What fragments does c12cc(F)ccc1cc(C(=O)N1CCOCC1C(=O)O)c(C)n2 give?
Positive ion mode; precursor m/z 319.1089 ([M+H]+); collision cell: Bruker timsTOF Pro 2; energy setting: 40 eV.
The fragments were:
| mz | height | assignment |
| :-: | :-: | :-: |
| 133.045 | 124 |  |
| 160.056 | 999 | C10H7FN+ |
| 162.071 | 53 | C10H9FN+ |
| 188.051 | 849 | C11H7FNO+ |
| 190.067 | 255 | C11H9FNO+ |
| 206.062 | 128 |  |
| 319.109 | 59 | C16H16FN2O4+ |
